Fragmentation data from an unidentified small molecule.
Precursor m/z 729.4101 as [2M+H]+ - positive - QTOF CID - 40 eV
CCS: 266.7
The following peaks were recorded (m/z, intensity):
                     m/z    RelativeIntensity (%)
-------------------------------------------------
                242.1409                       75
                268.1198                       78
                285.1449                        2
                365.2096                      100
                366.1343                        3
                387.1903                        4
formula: C20H24N6O
smiles: C(=O)(NC1CC=CCC1)N1CCC(c2nccc(-c3cncnc3)n2)CC1
